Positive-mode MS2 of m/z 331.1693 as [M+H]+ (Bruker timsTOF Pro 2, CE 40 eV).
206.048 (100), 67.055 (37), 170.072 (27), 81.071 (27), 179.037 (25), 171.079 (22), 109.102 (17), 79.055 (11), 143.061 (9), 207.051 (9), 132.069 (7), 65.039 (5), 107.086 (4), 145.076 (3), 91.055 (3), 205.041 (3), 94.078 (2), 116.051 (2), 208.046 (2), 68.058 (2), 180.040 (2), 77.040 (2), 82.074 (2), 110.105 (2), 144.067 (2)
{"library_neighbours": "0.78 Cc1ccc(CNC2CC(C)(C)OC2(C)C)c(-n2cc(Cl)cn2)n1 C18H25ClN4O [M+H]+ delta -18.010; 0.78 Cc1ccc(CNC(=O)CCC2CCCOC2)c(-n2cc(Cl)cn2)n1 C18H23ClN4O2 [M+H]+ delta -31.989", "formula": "C18H23ClN4", "smiles": "Cc1ccc(CNC(C)C2CC2C2CC2)c(-n2cc(Cl)cn2)n1"}
